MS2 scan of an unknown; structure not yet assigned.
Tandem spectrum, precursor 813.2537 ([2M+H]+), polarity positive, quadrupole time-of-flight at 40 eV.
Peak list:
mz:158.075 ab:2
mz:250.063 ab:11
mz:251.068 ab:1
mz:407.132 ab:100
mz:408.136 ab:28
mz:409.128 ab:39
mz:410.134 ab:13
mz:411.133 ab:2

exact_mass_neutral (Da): 406.1230
Formula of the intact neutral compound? C19H23ClN4O2S
What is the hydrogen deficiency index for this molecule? 10
Annotation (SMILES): CC(C)Cc1nnc(NC(=O)C2CCCN(C(=O)c3ccc(Cl)cc3)C2)s1
